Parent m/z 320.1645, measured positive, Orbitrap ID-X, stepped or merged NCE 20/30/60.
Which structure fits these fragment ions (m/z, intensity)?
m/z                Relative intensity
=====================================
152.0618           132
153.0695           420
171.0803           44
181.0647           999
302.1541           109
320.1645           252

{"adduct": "[M+H]+", "fragments": "302.1541 C21H20NO+, 181.0647 C13H9O+, 153.0695 C12H9+, 152.0618 C12H8+", "neutral_losses": "H2O (water) to 302.1541", "formula": "C21H21NO2", "groups": "amide; alcohol; benzene ring; pyrrolidine", "smiles": "O=C(c1ccc(-c2ccccc2)cc1)N1CC2CC3CC2C1C3O"}
